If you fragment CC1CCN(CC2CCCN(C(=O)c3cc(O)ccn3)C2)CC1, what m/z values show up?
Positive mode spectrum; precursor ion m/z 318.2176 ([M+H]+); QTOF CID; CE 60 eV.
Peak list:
# +++, over 30%
94.029 [C5H4NO+]
# ++, 5 to 30%
70.065 [C4H8N+], 112.113 [C7H14N+], 122.024 [C6H4NO2+]
# +, up to 5%
69.070 [C5H9+], 76.019 [C5H2N+], 98.097 [C6H12N+], 112.039
